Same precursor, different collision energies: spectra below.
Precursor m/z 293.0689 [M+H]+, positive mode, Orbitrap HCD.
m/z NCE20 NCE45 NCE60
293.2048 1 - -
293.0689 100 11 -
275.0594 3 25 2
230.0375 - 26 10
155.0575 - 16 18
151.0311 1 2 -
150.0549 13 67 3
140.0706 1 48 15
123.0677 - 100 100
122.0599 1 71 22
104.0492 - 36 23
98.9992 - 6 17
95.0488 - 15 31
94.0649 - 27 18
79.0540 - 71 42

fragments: 275.0594 C14H12ClN2O2+; 150.0549 C8H8NO2+; 122.0599 C7H8NO+; 104.0492 C7H6N+; 98.9992 C5H4Cl+; 95.0488 C6H7O+; 94.0649 C6H8N+
formula: C14H13ClN2O3
smiles: c1(CC)cc(C(=O)Nc2ccc(Cl)cc2O)cc(=O)[nH]1
